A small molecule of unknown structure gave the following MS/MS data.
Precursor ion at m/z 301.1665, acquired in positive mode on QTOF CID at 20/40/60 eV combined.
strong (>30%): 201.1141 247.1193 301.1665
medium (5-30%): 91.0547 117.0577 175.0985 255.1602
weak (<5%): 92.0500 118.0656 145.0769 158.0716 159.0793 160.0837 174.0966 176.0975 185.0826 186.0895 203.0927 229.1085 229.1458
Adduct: [M+H]+
Neutral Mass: 300.1586
Precursor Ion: C16H21N4O2+
Fragments: 255.1602 C15H19N4+; 247.1193 C12H15N4O2+; 201.1141 C11H13N4+; 185.0826 C10H9N4+; 175.0985 C9H11N4+; 158.0716 C9H8N3+; 117.0577 C8H7N+; 91.0547 C7H7+
Formula: C16H20N4O2
Rdbe: 9
Groups: amide; benzene ring
Smiles: CC(OCC1CC1)C(=O)Nc1cccc(-c2nncn2C)c1
